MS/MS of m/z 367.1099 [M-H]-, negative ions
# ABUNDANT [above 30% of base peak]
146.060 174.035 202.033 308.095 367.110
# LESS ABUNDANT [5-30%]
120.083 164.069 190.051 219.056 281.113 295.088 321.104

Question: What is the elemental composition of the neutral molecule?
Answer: C20H17FN2O4
Question: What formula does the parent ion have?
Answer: C20H16FN2O4-
Question: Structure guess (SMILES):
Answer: O=C(O)CCc1ccc(NC(=O)Cc2coc(-c3ccc(F)cc3)n2)cc1
Question: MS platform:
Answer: Bruker timsTOF Pro 2
Question: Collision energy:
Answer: 40 eV
Question: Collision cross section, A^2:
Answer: 196.6
